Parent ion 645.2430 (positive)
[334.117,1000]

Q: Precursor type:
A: [2M+Na]+
Q: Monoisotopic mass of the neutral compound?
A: 311.1270
Q: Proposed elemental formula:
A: C17H17N3O3
Q: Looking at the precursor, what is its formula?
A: C34H34N6NaO6+
Q: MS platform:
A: Bruker timsTOF Pro 2
Q: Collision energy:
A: 20 eV
Q: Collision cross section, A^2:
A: 249.7
